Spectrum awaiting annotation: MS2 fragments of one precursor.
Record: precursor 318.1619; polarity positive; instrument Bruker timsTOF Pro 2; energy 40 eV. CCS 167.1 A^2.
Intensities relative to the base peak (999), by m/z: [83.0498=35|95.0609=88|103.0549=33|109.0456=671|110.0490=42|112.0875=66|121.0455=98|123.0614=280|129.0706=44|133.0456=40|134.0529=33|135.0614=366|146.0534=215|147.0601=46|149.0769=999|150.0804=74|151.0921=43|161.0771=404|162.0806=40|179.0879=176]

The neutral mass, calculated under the [M+H]+ assumption, is 318.1619 - 1.0073 = 317.1546 Da.
Neutral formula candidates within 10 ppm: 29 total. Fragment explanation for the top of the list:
C17H20FN3O2 +2.1 ppm, 99%
C10H17F2N9O +7.0 ppm, 95%
C12H18F3N7 -9.3 ppm, 89%
Since C17H20FN3O2 explains more fragment intensity than any rival, it was chosen (+2.1 ppm, RDBE 9).
Diagnostic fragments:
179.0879 C11H12FO+, loss of C6H9N3O
161.0771 C11H10F+, loss of C6H11N3O2
149.0769 C10H10F+, loss of C7H11N3O2
146.0534 C10H7F+, loss of C7H14N3O2
135.0614 C9H8F+, loss of C8H13N3O2
123.0614 C8H8F+, loss of C9H13N3O2
121.0455 C8H6F+, loss of C9H15N3O2
109.0456 C7H6F+, loss of C10H15N3O2; fluorobenzyl
95.0609 C5H7N2+, loss of C12H14FNO2
Fragment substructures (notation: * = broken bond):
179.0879 *C1(c2cccc(F)c2)CCOCC1
95.0609 *CCc1cn[nH]c1
Hence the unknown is O=C(NCCc1cn[nH]c1)C1(c2cccc(F)c2)CCOCC1, corresponding to C17H20FN3O2.
